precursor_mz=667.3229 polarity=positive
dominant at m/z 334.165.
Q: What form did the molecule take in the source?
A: [2M+H]+
Q: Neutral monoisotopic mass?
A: 333.1576
Q: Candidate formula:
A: C18H23NO5
Q: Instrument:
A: Bruker timsTOF Pro 2
Q: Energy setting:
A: 20 eV
Q: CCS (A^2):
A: 253.0
